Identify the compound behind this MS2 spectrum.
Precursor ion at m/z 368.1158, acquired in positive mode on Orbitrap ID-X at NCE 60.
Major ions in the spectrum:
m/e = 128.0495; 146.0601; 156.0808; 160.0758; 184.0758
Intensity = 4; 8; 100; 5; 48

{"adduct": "[M+H]+", "formula": "C20H18ClN3O2", "smiles": "O=C(CCc1ccc2ccccc2n1)NCC(=O)Nc1ccc(Cl)cc1"}
